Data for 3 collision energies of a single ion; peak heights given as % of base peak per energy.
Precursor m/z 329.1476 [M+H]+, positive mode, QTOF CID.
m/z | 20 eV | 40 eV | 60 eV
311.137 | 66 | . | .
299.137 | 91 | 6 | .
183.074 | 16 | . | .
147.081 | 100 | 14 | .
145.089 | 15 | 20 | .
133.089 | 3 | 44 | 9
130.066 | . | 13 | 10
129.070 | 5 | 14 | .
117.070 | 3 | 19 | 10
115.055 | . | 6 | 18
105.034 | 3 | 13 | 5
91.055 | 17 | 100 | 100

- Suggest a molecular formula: C16H19F3N2O2
- Structure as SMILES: O=C1C(NC2CCOC2c2ccccc2)CCN1CC(F)(F)F
